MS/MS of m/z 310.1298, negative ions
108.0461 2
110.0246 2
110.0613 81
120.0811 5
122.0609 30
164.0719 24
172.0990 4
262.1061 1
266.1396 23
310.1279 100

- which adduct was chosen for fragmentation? [M-H]-
- Exact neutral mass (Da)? 311.1369
- Which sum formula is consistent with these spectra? C15H21NO6
- How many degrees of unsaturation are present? 6
- Please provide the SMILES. Cc1oc(CNC(=O)CCOCC2CCCO2)cc1C(=O)O
- Instrument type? Bruker timsTOF Pro 2
- CE: 20 eV
- Collision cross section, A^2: 183.7
